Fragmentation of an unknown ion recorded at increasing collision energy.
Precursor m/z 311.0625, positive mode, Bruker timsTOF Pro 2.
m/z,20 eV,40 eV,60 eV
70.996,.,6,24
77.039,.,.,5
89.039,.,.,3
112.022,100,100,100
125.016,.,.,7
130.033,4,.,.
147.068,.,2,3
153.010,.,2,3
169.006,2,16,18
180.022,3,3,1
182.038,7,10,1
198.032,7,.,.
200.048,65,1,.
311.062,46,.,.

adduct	[M+H]+
formula	C14H15ClN2O2S
smiles	CN(Cc1cnc(C)s1)Cc1c(Cl)cccc1C(=O)O
